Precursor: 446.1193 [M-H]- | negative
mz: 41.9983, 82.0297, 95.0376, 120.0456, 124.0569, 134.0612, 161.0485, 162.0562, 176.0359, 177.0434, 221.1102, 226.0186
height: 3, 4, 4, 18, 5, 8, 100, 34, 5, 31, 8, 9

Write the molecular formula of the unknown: C21H22FN3O5S
Main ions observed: 162.0562 C9H8NO2-; 161.0485 C9H7NO2-; 120.0456 C7H6NO-
Identify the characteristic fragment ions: 41.9983 = cyanate
What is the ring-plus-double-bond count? 12
Structural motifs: amide; lactam; sulfonamide; benzene ring; pyrrolidine; aryl fluoride
Annotation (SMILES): Cc1ccc(NC(=O)C2CCCN2S(=O)(=O)c2cc3c(cc2C)NC(=O)CO3)cc1F
Instrument: Orbitrap ID-X
CE: 60% (normalized)
